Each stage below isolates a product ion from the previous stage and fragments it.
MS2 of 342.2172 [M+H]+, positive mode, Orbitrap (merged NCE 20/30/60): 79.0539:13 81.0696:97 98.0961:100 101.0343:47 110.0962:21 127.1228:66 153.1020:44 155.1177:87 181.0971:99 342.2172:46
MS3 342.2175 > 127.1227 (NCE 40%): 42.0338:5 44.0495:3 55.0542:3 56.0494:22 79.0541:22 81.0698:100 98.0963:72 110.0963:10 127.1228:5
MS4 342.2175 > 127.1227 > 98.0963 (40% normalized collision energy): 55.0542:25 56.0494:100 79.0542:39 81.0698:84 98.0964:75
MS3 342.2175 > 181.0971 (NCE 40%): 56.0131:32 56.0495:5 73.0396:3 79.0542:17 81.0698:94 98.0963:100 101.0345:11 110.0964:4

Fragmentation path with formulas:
C20H28N3O2+ -(C13H13NO2)-> C7H15N2+ -(CH3N)-> C6H12N+
C20H28N3O2+ -(C11H15N)-> C9H13N2O2+
{"formula": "C20H27N3O2", "smiles": "CC1(CNC(=O)N2CC(=O)NC3CCCCC32)Cc2ccccc2C1"}
